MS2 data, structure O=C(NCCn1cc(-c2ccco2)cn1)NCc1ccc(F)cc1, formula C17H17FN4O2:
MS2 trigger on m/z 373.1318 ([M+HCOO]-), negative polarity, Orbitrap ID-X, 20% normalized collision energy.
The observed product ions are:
#mz,height [%],Annotation
44.998,100,
133.040,11,
327.125,7,C17H16FN4O2-
